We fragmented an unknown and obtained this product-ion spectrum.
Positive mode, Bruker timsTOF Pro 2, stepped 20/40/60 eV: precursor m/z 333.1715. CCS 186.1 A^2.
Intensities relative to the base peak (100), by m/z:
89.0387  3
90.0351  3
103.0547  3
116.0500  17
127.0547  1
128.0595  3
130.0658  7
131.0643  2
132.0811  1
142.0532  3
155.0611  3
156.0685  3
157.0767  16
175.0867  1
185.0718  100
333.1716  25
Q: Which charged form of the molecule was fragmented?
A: [M+H]+
Q: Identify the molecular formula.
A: C20H20N4O
Q: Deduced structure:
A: Cc1ccnn1-c1ccc(C(=O)N2CCCC2c2ccccn2)cc1
Q: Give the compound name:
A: 2-{1-[4-(5-methyl-1H-pyrazol-1-yl)benzoyl]pyrrolidin-2-yl}pyridine
